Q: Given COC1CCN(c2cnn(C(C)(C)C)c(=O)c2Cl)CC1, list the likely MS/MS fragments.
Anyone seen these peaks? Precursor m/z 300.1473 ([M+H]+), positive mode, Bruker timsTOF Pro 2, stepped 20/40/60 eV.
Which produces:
m/z	I(rel)
300.1471	2
244.0854	100
208.1083	4
180.0772	5
176.0826	9
158.0120	24
150.0666	20
131.0007	3
122.0351	5
